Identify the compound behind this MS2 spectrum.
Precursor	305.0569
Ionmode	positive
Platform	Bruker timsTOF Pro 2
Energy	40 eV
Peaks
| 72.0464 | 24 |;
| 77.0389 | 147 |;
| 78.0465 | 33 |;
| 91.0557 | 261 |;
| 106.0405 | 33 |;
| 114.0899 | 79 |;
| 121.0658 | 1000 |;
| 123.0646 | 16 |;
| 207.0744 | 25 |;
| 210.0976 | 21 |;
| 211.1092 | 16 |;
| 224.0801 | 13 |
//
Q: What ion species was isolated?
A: [M+Na]+
Q: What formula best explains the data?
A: C12H14N2O4S
Q: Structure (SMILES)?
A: COc1cccc(CS(=O)(=O)Nc2cc(C)on2)c1
